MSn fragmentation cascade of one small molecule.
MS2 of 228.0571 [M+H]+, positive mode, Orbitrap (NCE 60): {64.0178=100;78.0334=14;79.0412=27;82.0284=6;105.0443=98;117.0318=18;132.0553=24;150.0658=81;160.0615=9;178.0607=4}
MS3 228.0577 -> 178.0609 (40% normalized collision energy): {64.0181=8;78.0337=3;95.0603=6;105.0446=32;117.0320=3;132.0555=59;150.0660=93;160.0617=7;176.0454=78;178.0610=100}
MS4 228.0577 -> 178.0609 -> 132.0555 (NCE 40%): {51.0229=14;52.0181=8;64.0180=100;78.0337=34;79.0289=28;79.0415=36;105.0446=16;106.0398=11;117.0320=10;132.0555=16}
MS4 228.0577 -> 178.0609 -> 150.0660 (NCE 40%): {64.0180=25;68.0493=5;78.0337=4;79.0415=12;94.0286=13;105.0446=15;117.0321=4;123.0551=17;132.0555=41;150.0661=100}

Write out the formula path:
C9H8F2N3O2+ -(CF2)-> C8H8N3O2+ -(CH2O2)-> C7H6N3+
C9H8F2N3O2+ -(CF2)-> C8H8N3O2+ -(CO)-> C7H8N3O+
formula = C9H7F2N3O2
smiles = Cn1ncc2nc(C(F)F)c(C(=O)O)cc21
